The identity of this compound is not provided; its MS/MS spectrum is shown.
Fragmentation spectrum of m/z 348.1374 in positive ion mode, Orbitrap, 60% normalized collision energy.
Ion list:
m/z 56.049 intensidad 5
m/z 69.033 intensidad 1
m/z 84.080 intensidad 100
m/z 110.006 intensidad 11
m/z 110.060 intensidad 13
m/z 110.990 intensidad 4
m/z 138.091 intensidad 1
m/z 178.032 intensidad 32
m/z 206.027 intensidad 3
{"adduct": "[M+H]+", "neutral_mass": "347.1304", "precursor_ion": "C17H22N3O3S+", "fragments": "178.032 C9H8NOS+; 110.060 C6H8NO+; 84.080 C5H10N+", "diagnostic_ions": "84.080 = tetrahydropyridinium (piperidine type)", "formula": "C17H21N3O3S", "rdbe": "9", "groups": "amide, piperidine, thiophene", "smiles": "CNC(=O)C1CCCCN1C(=O)Cc1nc(-c2ccsc2)oc1C"}
